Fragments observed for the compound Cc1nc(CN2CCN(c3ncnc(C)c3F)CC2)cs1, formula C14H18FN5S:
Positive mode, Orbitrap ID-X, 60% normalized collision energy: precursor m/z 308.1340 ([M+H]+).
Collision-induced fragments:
mz, Rel. Int.
44.9792, 8
70.9947, 88
112.0213, 100
127.0664, 5
130.0320, 10
154.0774, 26
180.0934, 3
